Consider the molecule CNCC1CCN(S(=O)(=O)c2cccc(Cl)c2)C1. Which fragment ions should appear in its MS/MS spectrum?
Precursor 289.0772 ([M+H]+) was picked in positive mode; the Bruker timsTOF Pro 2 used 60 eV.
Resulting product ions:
HIGH, > 30 %: 111.0000 [C6H4Cl+] | MID, 5–30 %: 74.0154 [C6H2+],75.0235 [C6H3+],82.0661 [C5H8N+] | LOW, ≤ 5 %: 68.0499 [C4H6N+],84.9841,139.0063
